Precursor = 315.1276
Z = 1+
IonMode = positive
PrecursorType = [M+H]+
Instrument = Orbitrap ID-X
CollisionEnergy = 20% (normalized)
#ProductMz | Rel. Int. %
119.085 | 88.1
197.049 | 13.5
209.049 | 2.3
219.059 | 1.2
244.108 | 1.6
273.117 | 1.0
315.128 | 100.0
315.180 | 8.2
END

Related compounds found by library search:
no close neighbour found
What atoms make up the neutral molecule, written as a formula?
C16H18N4OS
Which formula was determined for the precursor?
C16H19N4OS+
Formula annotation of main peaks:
197.049 C7H9N4OS+; 119.085 C9H11+
Detected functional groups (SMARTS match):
thioether, benzene ring, pyrimidine
Structure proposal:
Cc1ccc(C)c(CSc2n[nH]c3nc(=O)c(C)c(C)n23)c1
